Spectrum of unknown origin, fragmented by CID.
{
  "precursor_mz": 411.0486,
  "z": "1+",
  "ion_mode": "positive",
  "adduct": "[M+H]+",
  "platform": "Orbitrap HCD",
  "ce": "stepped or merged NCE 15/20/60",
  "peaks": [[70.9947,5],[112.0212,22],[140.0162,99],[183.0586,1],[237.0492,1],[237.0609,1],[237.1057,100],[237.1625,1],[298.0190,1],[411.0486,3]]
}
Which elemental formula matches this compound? C16H19BrN4O2S. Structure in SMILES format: Cc1nc(C)c(C(=O)N2CCCC(COc3ncc(Br)cn3)C2)s1.
